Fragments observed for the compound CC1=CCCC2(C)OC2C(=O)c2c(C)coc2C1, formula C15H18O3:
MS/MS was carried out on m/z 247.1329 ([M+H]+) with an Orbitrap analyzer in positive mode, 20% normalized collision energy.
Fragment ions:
high [30-100%]: [123.0439, 139.0389]
mid [5-30%]: [81.0696, 107.0853, 201.1277, 211.1123, 229.1229, 247.1333]
low [0-5%]: [121.0283, 137.0596, 153.0546, 159.0806]
